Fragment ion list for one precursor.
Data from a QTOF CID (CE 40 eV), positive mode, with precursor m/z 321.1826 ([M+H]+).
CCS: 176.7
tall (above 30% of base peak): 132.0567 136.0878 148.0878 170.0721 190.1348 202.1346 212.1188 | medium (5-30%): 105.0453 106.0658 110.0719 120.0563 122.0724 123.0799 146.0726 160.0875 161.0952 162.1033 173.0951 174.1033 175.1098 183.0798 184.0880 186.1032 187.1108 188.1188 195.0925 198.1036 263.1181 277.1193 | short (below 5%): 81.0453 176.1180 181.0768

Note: [M+H]+ assumed; M = 321.1826 - 1.0073 = 320.1753 Da.
Neutral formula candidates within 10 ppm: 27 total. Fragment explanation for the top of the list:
C18H20N6 +1.2 ppm, 99%
C15H21FN6O -2.4 ppm, 92%
C15H24N6S -9.3 ppm, 92%
On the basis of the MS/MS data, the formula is C18H20N6 (+1.2 ppm; 12 rings and double bonds).
Proposed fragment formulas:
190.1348 C11H16N3+, loss of C7H5N3
170.0721 C10H8N3+, loss of C8H13N3
148.0878 C8H10N3+, loss of C10H11N3
136.0878 C7H10N3+, loss of C11H11N3
132.0567 C7H6N3+, loss of C11H15N3
The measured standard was 2-[(3R,4R)-3-cyclopropyl-4-(3-cyclopropyl-1H-1,2,4-triazol-5-yl)pyrrolidin-1-yl]pyridine-3-carbonitrile (C18H20N6), SMILES N#Cc1cccnc1N1CC(c2nc(C3CC3)n[nH]2)C(C2CC2)C1.
